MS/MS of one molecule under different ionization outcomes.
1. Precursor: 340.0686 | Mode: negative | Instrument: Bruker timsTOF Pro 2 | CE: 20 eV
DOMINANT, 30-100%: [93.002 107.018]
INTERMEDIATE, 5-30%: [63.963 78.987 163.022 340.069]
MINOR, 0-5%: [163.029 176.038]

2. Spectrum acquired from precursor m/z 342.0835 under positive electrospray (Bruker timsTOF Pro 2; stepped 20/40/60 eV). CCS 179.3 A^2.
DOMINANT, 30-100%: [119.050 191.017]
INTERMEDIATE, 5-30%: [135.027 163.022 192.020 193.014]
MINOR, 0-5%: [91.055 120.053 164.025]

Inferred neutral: 341.0759 from 340.0686 as [M-H]-; 341.0762 from 342.0835 as [M+H]+
FORMULA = C15H19NO4S2
FRAGMENTS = from the [M-H]- precursor, 163.022 C9H7OS-; 107.018 C3H7O2S-; 93.002 C2H5O2S-; 78.987 CH3O2S-; 63.963 O2S-
SMILES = CCS(=O)(=O)CC(C)NC(=O)c1ccc(-c2ccc(C)o2)s1
NAME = N-[1-(ethanesulfonyl)propan-2-yl]-5-(5-methylfuran-2-yl)thiophene-2-carboxamide
